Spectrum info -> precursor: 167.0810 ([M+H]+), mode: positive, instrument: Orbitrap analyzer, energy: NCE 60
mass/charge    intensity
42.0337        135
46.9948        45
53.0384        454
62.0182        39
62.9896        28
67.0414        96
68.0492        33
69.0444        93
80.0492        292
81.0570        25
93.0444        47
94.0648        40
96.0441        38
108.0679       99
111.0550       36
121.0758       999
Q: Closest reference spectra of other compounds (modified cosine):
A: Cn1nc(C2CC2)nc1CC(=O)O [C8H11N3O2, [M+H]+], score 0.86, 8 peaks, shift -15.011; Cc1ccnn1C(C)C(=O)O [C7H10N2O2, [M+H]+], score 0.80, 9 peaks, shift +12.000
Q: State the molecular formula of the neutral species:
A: C8H10N2O2
Q: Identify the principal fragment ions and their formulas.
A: 121.0758 C7H9N2+; 108.0679 C6H8N2+; 93.0444 C5H5N2+
Q: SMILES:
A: Cc1nccc(CCC(=O)O)n1
Q: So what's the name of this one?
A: 3-(2-methylpyrimidin-4-yl)propanoic acid
